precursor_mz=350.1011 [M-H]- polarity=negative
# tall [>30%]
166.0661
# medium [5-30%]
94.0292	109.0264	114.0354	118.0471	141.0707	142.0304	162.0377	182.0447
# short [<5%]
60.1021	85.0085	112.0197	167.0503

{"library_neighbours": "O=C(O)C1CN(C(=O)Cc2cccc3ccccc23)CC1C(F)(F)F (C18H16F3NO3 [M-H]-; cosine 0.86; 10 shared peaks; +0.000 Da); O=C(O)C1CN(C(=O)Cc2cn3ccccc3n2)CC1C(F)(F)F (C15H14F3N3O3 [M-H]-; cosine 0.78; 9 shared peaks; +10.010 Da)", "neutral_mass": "351.1082", "formula": "C18H16F3NO3", "smiles": "O=C(O)C1CN(C(=O)Cc2ccc3ccccc3c2)CC1C(F)(F)F", "instrument": "Bruker timsTOF Pro 2", "collision_energy": "60 eV", "ccs": "190.2"}
